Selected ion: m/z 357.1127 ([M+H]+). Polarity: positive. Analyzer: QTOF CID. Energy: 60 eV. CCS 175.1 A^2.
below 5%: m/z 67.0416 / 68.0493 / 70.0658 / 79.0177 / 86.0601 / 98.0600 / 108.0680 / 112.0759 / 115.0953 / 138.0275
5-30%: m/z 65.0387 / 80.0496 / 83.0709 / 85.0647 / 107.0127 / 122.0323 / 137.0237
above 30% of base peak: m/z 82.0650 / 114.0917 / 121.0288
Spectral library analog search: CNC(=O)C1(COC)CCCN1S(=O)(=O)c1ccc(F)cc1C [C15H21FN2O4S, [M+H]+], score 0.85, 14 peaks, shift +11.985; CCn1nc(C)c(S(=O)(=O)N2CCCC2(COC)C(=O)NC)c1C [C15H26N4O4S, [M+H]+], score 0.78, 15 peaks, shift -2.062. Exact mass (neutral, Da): 356.1042. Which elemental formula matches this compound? C15H20N2O6S. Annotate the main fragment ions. 121.0288 C7H5O2+; 114.0917 C6H12NO+; 82.0650 C5H8N+; 80.0496 C5H6N+; 65.0387 C5H5+. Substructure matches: amide, methoxy, sulfonamide, benzene ring, pyrrolidine. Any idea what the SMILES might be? CNC(=O)C1(COC)CCCN1S(=O)(=O)c1ccc2c(c1)OCO2.
